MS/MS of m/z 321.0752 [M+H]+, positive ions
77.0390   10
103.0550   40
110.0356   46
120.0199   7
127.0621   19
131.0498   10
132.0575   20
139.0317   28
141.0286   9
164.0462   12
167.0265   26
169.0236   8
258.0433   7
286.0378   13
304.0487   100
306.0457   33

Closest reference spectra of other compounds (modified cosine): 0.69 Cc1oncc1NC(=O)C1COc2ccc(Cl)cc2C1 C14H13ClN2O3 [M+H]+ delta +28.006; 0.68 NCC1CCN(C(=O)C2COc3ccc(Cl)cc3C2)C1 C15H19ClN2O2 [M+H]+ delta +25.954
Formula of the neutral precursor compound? C14H13ClN4O3
What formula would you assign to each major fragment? 304.0487 C14H11ClN3O3+, 286.0378 C14H9ClN3O2+, 167.0265 C9H8ClO+, 164.0462 C7H6N3O2+, 139.0317 C8H8Cl+, 127.0621 C4H7N4O+, 110.0356 C4H4N3O+, 103.0550 C8H7+
Moieties: amide, benzene ring, pyrazole, aryl chloride
Proposed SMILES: NC(=O)c1[nH]ncc1NC(=O)C1COc2ccc(Cl)cc2C1
Instrument: Bruker timsTOF Pro 2
Which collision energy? 20/40/60 eV combined
Collision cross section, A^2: 171.1
